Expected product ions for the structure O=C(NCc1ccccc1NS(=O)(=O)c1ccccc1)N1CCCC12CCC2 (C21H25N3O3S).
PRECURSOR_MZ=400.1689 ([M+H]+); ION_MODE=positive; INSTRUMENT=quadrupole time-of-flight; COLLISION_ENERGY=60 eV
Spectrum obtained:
# mass,abundance %,assignment
182.097,35,
180.082,51,
167.074,65,
138.092,16,C8H12NO+
110.097,18,C7H12N+
96.081,16,C6H10N+
95.086,100,C7H11+
93.070,25,C7H9+
91.055,9,C7H7+
77.039,11,C6H5+
67.055,8,C5H7+
Collision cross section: 192.2
